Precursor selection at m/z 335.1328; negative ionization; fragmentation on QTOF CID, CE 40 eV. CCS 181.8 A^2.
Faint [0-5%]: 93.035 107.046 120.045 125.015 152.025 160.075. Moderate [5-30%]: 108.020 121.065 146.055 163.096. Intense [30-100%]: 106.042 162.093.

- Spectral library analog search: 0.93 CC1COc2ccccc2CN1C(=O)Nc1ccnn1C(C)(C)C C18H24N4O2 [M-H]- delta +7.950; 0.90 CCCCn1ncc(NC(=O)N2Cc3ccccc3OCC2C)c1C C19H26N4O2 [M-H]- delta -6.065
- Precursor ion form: [M-H]-
- Determine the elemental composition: C16H18F2N4O2
- Canonical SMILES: CC1COc2ccccc2CN1C(=O)Nc1cnn(CC(F)F)c1
